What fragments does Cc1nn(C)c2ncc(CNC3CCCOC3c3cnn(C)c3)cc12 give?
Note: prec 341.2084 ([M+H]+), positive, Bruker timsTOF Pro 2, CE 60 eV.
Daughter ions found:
intense (over 30%):
160.088 [C9H10N3+]
moderate (5 to 30%):
106.066 [C7H8N+] 118.053 [C7H6N2+] 131.061 [C8H7N2+] 132.068 [C8H8N2+] 133.076 [C8H9N2+] 144.057 [C8H6N3+] 145.064 159.080
faint (up to 5%):
77.039 79.055 92.050 [C6H6N+] 104.050 [C7H6N+] 116.050 [C8H6N+]
